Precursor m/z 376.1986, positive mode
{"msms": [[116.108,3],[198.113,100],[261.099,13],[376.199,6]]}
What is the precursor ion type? [M+H]+. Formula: C18H25N5O4. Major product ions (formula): 261.099 C12H13N4O3+, 198.113 C10H16NO3+. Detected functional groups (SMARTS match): amide; alcohol; pyridine; imidazole. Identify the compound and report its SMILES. CC(C)C1(O)CN(C(=O)CCC(=O)Nc2ccc3c(n2)n(C)c(=O)n3C)C1. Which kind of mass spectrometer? Bruker timsTOF Pro 2. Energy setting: 20 eV. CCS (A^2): 198.0.
